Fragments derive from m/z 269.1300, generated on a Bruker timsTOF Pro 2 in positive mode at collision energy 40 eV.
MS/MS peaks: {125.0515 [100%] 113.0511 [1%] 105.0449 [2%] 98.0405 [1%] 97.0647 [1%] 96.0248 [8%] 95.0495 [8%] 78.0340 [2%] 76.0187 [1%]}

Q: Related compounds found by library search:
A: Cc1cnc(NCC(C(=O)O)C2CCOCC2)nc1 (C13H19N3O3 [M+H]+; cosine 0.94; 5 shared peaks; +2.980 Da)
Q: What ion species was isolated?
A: [M+H]+
Q: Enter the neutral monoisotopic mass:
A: 268.1223
Q: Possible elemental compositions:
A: C14H21O3P (-0.4 ppm), C15H21ClO2 (-1.1 ppm), C13H17FN2O3 (+1.5 ppm), C13H20ClF3 (+8.1 ppm), C11H17ClN6 (+9.0 ppm); 20 CHNOPSFCl formulas within 10 ppm
Q: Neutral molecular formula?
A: C13H17FN2O3
Q: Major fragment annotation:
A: 125.0515 C6H6FN2+, 96.0248 C5H3FN+, 95.0495 C6H7O+
Q: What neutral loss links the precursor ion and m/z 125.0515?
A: C7H12O3
Q: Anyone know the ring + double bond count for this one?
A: 6
Q: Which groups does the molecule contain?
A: carboxylic acid, pyridine, aryl fluoride
Q: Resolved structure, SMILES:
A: c1(NCC(C(=O)O)C2CCOCC2)ncccc1F
